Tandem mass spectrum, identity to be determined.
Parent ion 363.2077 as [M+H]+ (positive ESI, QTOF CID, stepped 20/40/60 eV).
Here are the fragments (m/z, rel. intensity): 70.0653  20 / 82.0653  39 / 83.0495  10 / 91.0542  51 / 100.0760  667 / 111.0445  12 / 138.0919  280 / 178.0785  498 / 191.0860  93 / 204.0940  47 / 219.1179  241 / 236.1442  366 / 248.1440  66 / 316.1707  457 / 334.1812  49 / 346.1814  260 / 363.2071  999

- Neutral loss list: H3N (ammonia) to 346.1814
- What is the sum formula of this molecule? C23H26N2O2
- Name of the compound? 4-amino-N-({tetracyclo[6.6.2.0^{2,7}.0^{9,14}]hexadeca-2,4,6,9,11,13-hexaen-15-yl}methyl)oxane-4-carboxamide
- Compound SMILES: NC1(C(=O)NCC2CC3c4ccccc4C2c2ccccc23)CCOCC1
